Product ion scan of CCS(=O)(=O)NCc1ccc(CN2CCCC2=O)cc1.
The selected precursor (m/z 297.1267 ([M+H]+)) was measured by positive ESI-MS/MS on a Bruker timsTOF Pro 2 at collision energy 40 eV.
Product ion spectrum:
91.055, 100 = C7H7+
103.055, 7 = C8H7+
105.070, 12 = C8H9+
118.066, 71 = C8H8N+
120.081, 6 = C8H10N+
132.082, 7 = C9H10N+
160.113, 9 = C11H14N+
188.108, 31 = C12H14NO+
